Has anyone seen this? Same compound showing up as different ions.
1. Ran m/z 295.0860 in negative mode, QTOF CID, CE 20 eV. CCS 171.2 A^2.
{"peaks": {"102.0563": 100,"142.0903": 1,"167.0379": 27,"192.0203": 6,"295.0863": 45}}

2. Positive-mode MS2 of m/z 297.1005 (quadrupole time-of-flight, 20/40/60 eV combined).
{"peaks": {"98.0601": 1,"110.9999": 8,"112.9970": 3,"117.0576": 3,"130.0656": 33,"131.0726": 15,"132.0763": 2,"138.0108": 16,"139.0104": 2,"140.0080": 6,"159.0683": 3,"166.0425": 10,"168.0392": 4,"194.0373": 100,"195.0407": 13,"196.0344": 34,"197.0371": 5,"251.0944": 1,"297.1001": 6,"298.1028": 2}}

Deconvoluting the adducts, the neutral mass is 296.0933 from 295.0860 as [M-H]-, 296.0932 from 297.1005 as [M+H]+.
Q: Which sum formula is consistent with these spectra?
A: C14H17ClN2O3
Q: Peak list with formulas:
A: from the [M+H]+ precursor, 194.0373 C10H9ClNO+; 166.0425 C9H9ClN+; 138.0108 C7H5ClN+; 130.0656 C9H8N+; 110.9999 C6H4Cl+
Q: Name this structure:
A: N-[1-(2-chlorophenyl)-5-oxopyrrolidin-3-yl]-2-hydroxy-2-methylpropanamide
Q: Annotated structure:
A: CC(C)(O)C(=O)NC1CC(=O)N(c2ccccc2Cl)C1
